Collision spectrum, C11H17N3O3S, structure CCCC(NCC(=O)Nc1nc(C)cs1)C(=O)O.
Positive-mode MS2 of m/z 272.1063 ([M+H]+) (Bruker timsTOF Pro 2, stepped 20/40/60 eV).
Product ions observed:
73.0106(56)  84.0808(130)(C5H10N+)  88.0216(43)  102.0916(99)(C5H12NO+)  115.0327(999)(C4H7N2S+)  117.0287(47)  127.0329(39)(C5H7N2S+)  130.0865(138)(C6H12NO2+)  155.0277(71)(C6H7N2OS+)  169.0797(52)  226.1015(319)(C10H16N3OS+)  272.1064(146)(C11H18N3O3S+)
Ion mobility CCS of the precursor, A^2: 160.0
